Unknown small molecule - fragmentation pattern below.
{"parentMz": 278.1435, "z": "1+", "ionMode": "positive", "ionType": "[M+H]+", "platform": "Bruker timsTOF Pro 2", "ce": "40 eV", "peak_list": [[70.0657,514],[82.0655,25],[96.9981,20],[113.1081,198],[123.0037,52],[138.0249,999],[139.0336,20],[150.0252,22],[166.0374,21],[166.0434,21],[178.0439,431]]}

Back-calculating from [M+H]+, 278.1435 - 1.0073 yields a neutral mass of 277.1362 Da.
With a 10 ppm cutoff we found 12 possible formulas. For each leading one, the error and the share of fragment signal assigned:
C13H19N5S +0.4 ppm, 97%
C12H21ClFN3O +1.8 ppm, 97%
C10H17F2N5O2 +4.3 ppm, 97%
Coverage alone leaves C13H19N5S and C10H17F2N5O2 tied. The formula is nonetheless C13H19N5S (+0.4 ppm, RDBE 7).
Breaking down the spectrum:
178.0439 C8H8N3S+, loss of C5H12N2
138.0249 C6H6N2S+, loss of C7H14N3
113.1081 C6H13N2+, loss of C7H7N3S
70.0657 C4H8N+, loss of C9H12N4S
Interpreted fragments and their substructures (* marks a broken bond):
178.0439 *Cc1nc(-c2cnn(C)c2)cs1
113.1081 *CN1CCC(N)CC1
These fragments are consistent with 1-{[4-(1-methyl-1H-pyrazol-4-yl)-1,3-thiazol-2-yl]methyl}piperidin-4-amine, C13H19N5S (C1CN(Cc2nc(-c3cnn(C)c3)cs2)CCC1N).
